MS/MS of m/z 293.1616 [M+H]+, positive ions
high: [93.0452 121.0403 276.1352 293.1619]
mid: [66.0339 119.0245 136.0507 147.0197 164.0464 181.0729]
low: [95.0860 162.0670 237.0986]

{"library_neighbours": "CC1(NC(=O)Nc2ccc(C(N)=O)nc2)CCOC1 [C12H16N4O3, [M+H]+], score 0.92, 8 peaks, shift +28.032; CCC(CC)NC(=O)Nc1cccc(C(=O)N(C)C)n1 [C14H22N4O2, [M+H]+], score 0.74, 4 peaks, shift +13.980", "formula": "C14H20N4O3", "fragments": "276.1352 C14H18N3O3+, 181.0729 C7H9N4O2+, 164.0464 C7H6N3O2+, 147.0197 C7H3N2O2+, 121.0403 C6H5N2O+, 119.0245 C6H3N2O+, 93.0452 C5H5N2+, 66.0339 C4H4N+", "groups": "amide; urea; pyridine", "smiles": "CC1(C)CC(NC(=O)Nc2ccc(C(N)=O)nc2)CCO1", "name": "5-{[(2,2-dimethyloxan-4-yl)carbamoyl]amino}pyridine-2-carboxamide", "instrument": "Bruker timsTOF Pro 2", "collision_energy": "stepped 20/40/60 eV", "ccs": "179.8"}
